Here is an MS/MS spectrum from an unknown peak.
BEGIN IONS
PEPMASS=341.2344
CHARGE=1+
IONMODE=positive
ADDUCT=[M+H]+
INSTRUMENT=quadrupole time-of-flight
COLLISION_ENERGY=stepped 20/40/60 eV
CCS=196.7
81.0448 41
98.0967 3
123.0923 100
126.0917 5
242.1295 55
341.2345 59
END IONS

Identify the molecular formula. C20H28N4O
Give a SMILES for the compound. CCCn1cc(CNc2ccc(C(=O)N3CCCCC3C)cc2)cn1
